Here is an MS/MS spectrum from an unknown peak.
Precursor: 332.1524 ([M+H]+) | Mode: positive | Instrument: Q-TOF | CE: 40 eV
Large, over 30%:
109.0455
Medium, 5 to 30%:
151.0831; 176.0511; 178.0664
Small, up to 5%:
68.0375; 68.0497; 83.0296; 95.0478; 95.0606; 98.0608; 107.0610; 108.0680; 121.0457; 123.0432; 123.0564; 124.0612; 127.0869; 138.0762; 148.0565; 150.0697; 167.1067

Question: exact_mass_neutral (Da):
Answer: 331.1445
Question: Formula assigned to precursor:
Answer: C16H19FN5O2+
Question: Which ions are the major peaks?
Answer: 109.0455 C7H6F+, 98.0608 C5H8NO+
Question: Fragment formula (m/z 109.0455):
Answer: C7H6F+
Question: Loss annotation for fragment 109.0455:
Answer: C9H13N5O2
Question: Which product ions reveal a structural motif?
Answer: 109.0455 = fluorobenzyl
Question: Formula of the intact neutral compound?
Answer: C16H18FN5O2
Question: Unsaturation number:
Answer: 10
Question: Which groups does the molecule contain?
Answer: amide; secondary amine; benzene ring; morpholine; pyrrolidine; aryl fluoride
Question: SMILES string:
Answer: O=C(c1cn(Cc2cccc(F)c2)nn1)N1CCOC2CNCC21
